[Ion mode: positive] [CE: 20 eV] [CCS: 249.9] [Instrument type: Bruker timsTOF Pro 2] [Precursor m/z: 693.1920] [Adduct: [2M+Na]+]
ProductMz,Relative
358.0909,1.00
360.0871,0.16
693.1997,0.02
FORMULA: C17H21NO2S2
PRECURSOR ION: C34H42N2NaO4S4+
FRAGMENTS: 358.0909 C17H21NNaO2S2+
